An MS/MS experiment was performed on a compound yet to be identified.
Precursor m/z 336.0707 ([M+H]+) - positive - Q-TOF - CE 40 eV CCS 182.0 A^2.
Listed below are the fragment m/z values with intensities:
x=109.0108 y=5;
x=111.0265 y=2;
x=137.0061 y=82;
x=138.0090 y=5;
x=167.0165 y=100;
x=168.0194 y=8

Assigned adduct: [M+H]+. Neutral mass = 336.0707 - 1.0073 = 335.0634 Da.
formula_candidates=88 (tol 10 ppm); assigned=C16H14FNO4S; error=+2.0 ppm; rdbe=10
Fragment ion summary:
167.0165 C8H7O2S+, loss of C8H8FNO2
137.0061 C7H5OS+, loss of C9H10FNO3
109.0108 C6H5S+, loss of C10H10FNO4
Structural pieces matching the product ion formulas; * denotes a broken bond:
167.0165 *C(=O)c1cc2c(s1)CCOC2
137.0061 *c1cc2c(s1)CCOC2
The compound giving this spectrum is 2-(2-fluoro-4-{4H,6H,7H-thieno[3,2-c]pyran-2-amido}phenyl)acetic acid, C16H14FNO4S, SMILES O=C(O)Cc1ccc(NC(=O)c2cc3c(s2)CCOC3)cc1F.
